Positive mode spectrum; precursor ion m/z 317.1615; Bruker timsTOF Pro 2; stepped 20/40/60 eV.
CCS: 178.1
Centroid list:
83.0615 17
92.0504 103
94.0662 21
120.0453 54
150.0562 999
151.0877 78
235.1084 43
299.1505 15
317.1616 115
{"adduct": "[M+H]+", "candidate_formulas": "C9H26ClN6O2P (-0.4 ppm), C15H28Cl2F2 (+1.9 ppm), C16H20N4O3 (+2.2 ppm), C13H26F2O4S (+7.1 ppm); 36 CHNOPSFCl formulas within 10 ppm", "formula": "C16H20N4O3", "smiles": "COc1nc(C)ccc1C(=O)NC1CCOC1c1ccnn1C"}
